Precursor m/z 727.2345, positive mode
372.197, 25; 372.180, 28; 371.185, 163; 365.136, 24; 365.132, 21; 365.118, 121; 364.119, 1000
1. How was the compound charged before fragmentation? [2M+H]+
2. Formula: C19H14FN5O2
3. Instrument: Bruker timsTOF Pro 2
4. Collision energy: 20 eV
5. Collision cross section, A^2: 266.0
